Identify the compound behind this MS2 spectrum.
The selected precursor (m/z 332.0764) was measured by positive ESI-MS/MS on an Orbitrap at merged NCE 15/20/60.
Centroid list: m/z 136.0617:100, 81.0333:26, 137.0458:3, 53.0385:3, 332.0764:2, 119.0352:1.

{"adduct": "[M+H]+", "formula": "C10H14N5O6P", "smiles": "Nc1ncnc2c1ncn2C1CC(O)C(COP(=O)(O)O)O1"}
